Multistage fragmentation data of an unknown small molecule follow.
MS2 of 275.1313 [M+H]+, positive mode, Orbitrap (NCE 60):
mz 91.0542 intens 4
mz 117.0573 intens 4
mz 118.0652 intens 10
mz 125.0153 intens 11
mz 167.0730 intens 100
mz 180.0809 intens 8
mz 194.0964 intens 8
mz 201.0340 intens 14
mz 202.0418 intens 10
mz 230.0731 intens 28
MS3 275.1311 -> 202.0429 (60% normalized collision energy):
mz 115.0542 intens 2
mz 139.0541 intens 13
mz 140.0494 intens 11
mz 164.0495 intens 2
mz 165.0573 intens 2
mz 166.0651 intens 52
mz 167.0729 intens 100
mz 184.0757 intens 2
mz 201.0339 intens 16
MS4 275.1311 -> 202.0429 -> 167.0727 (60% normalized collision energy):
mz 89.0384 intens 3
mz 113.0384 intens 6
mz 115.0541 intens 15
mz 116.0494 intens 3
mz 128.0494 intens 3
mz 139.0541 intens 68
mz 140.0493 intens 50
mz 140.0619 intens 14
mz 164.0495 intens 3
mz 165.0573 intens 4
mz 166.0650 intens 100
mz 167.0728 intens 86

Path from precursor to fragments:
C16H20ClN2+ -(C4H11N)-> C12H9ClN+ -(Cl)-> C12H9N+
Q: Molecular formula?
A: C16H19ClN2
Q: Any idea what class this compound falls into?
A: Organoheterocyclic compounds > Pyridines and derivatives > Pheniramines
Q: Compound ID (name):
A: Dexchlorpheniramine
Q: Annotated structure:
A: CN(C)CCC(c1ccc(Cl)cc1)c1ccccn1
